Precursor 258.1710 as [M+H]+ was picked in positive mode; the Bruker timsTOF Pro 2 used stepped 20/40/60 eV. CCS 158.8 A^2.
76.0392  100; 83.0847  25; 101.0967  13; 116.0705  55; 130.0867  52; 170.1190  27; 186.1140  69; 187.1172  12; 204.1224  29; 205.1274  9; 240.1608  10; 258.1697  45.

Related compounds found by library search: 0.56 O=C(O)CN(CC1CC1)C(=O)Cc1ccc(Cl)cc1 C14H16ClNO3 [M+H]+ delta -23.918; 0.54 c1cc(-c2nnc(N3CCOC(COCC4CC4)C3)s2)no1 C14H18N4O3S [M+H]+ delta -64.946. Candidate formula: C13H23NO4. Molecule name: 3-[2-(cyclopropylmethoxy)acetamido]-2,2,3-trimethylbutanoic acid. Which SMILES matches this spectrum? CC(C)(NC(=O)COCC1CC1)C(C)(C)C(=O)O.
